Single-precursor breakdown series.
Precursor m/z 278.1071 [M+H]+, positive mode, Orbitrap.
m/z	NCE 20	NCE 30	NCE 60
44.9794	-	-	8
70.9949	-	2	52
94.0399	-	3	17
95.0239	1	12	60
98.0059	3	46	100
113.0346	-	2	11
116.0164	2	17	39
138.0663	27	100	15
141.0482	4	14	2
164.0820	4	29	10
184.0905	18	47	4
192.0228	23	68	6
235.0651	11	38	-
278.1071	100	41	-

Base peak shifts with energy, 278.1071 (C12H16N5OS+) first, then 98.0059 (C4H4NS+) at the top of the ramp.
fragments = 235.0651 C10H11N4OS+; 184.0905 C8H14N3S+; 164.0820 C8H10N3O+; 141.0482 C6H9N2S+; 138.0663 C6H8N3O+; 98.0059 C4H4NS+; 95.0239 C4H3N2O+; 94.0399 C4H4N3+
formula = C12H15N5OS
smiles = O=C(c1ccn[nH]1)N1CCN(Cc2cscn2)CC1
